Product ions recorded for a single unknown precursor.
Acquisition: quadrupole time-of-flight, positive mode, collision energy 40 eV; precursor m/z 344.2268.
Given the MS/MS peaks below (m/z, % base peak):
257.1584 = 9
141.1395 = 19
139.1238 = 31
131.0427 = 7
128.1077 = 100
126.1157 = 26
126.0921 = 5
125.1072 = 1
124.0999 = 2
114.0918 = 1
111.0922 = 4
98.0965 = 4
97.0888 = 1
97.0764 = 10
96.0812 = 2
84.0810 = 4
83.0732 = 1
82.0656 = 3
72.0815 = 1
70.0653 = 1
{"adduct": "[M+H]+", "formula": "C16H27F2N5O", "smiles": "CC(CN1CCOCC1)N1CCN(Cc2nccn2C(F)F)CC1", "name": "4-[2-(4-{[1-(difluoromethyl)-1H-imidazol-2-yl]methyl}piperazin-1-yl)propyl]morpholine"}
